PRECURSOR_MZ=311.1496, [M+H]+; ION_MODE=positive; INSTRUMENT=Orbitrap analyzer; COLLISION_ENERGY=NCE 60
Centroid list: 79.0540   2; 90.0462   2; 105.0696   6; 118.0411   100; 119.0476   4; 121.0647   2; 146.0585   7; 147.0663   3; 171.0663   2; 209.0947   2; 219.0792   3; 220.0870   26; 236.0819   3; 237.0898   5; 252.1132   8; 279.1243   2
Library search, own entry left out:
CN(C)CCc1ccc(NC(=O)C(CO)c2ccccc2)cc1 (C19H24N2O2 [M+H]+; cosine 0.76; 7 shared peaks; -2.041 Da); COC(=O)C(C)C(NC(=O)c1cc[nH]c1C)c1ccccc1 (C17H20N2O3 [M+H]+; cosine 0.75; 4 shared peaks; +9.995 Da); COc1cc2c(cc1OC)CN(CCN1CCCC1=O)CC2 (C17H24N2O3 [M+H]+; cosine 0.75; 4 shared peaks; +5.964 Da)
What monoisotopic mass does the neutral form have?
310.1430
Top-ranked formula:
C17H18N4O2
Structure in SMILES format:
O(C)c1ccccc1C(CNc1ncnc2cnccc12)OC
